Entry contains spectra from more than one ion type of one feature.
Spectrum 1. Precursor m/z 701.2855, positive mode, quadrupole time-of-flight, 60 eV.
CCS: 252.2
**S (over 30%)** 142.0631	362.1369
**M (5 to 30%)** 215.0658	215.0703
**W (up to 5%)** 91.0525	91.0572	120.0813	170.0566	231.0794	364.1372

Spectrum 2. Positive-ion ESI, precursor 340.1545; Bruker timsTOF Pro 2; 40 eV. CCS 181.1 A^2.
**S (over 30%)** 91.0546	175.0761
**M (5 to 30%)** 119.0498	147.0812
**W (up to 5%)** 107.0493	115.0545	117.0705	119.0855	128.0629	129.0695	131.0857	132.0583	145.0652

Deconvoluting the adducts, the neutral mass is 339.1481 from 701.2855 as [2M+Na]+, 339.1472 from 340.1545 as [M+H]+.
Q: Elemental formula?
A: C20H21NO4
Q: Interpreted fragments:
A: from the [M+H]+ precursor, 175.0761 C11H11O2+, 147.0812 C10H11O+, 129.0695 C10H9+, 119.0498 C8H7O+, 91.0546 C7H7+
Q: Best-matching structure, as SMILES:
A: O=C(O)CN(Cc1ccccc1)C(=O)c1cccc(C2CCOC2)c1
Q: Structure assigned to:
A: 2-{N-benzyl-1-[3-(oxolan-3-yl)phenyl]formamido}acetic acid
